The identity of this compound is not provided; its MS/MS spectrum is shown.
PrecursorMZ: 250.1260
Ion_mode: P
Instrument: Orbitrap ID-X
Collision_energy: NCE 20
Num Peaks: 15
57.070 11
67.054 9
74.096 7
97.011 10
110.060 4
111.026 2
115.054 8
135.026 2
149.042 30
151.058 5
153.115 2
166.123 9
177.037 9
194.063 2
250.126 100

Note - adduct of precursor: [M+H]+. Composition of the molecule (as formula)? C14H19NOS. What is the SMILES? CC(C)CNC(=O)C=CC=CCc1cccs1. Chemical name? (2E,4E)-N-Isobutyl-6-(2-thienyl)hexa-2,4-dienamide.
